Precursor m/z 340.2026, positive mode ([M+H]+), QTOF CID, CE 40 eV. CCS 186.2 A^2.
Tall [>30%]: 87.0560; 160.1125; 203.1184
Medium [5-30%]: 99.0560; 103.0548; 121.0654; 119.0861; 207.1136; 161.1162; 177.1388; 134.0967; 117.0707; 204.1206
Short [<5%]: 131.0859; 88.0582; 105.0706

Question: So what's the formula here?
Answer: C20H25N3O2
Question: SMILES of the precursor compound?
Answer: O=C(NCCN1CCc2ccccc2C1)NC(CO)c1ccccc1
